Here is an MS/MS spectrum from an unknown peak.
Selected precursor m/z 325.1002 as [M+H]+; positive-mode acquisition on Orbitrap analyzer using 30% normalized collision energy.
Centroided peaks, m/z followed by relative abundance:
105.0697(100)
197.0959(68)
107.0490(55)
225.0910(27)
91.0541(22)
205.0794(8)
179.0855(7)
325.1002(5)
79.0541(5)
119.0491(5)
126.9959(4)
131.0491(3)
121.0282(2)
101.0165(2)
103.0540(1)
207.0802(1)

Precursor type [M+H]+; M(neutral) = 325.1002 - 1.0073 = 324.0929 Da.
37 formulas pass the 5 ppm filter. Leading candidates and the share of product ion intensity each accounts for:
C8H14F2N8O2S +0.2 ppm, 98%
C18H16N2O2S -1.0 ppm, 100%
C9H18FN6O2PS -1.3 ppm, 100%
C11H13FN8OS +3.8 ppm, 99%
C15H17FN2O3S -4.5 ppm, 100%
Parsimony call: C18H16N2O2S (-1.0 ppm, RDBE 12) beats C15H17FN2O3S, which covers the fragments equally but needs more heteroatom kinds.
Interpretation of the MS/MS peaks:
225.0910 C15H13O2+, loss of C3H4N2S
197.0959 C14H13O+, loss of C4H4N2OS
107.0490 C7H7O+, loss of C11H10N2OS
105.0697 C8H9+, loss of C10H8N2O2S
91.0541 C7H7+, loss of C11H10N2O2S; benzyl/tropylium
Fragment-to-structure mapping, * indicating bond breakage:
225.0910 *C(=O)c1ccccc1OCCc1ccccc1
197.0959 *c1ccccc1OCCc1ccccc1
107.0490 *COc1ccccc1*
105.0697 *CCc1ccccc1
Final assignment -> 2-(2-phenylethoxy)-N-(1,3-thiazol-2-yl)benzamide, C18H16N2O2S, O=C(Nc1nccs1)c1ccccc1OCCc1ccccc1
